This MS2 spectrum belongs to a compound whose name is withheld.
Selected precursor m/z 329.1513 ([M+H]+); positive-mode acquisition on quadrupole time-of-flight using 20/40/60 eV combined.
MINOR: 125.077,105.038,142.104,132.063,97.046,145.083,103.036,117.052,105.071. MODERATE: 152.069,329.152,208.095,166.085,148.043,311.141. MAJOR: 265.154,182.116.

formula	C13H23F3N2O2S
groups	urea; piperidine; trifluoromethyl
smiles	CC(CS(C)=O)NC(=O)N1CCC(C(F)(F)F)C(C)(C)C1
